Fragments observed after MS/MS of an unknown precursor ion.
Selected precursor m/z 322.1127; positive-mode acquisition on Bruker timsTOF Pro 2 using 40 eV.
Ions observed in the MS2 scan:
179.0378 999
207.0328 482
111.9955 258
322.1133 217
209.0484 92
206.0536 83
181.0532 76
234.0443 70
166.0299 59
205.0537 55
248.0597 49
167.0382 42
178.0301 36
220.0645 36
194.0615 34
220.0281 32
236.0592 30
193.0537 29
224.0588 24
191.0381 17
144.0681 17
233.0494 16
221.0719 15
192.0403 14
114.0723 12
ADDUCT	[M+H]+
FORMULA	C16H17ClFN3O
NAME	(1R,5S,6R)-3-{6-chloro-2-ethylimidazo[1,2-a]pyridine-3-carbonyl}-6-(fluoromethyl)-3-azabicyclo[3.1.0]hexane
SMILES	CCc1nc2ccc(Cl)cn2c1C(=O)N1CC2C(CF)C2C1
